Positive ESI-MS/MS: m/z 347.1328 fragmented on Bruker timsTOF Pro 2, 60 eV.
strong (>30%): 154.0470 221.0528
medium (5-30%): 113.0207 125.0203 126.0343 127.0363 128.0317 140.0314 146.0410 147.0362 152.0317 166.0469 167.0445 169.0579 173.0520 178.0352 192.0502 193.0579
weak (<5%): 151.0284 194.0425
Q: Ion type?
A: [M+H]+
Q: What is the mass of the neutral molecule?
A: 346.1241
Q: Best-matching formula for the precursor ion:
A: C17H17F2N4O2+
Q: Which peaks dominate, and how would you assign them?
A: 221.0528 C11H7F2N2O+, 193.0579 C10H7F2N2+, 192.0502 C10H6F2N2+, 178.0352 C9H4F2N2+, 113.0207 C6H3F2+
Q: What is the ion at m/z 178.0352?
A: C9H4F2N2+
Q: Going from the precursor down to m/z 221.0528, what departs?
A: C6H10N2O
Q: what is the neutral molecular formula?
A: C17H16F2N4O2
Q: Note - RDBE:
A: 11
Q: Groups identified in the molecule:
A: amide, benzene ring, pyrazole, aryl fluoride
Q: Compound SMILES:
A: Cc1cc(CN(C)C(=O)c2cnn(-c3ccc(F)cc3F)c2C)no1
